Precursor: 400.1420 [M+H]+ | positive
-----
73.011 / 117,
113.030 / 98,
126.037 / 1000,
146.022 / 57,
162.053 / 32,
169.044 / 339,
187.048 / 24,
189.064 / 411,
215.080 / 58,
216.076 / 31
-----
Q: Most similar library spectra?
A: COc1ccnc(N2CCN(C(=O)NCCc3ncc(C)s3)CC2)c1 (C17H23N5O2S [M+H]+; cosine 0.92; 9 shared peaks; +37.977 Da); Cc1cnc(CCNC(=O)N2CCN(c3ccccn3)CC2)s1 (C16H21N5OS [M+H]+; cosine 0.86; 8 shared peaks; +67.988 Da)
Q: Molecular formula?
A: C17H20F3N5OS
Q: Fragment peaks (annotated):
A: 189.064 C8H8F3N2+, 169.044 C7H9N2OS+, 126.037 C6H8NS+
Q: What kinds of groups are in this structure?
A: urea; pyridine; piperazine; thiazole; trifluoromethyl
Q: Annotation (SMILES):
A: FC(F)(F)c1ccc(N2CCN(C(=O)NCCc3ncc(C)s3)CC2)nc1
Q: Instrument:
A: Bruker timsTOF Pro 2
Q: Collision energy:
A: 60 eV
Q: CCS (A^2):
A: 189.8
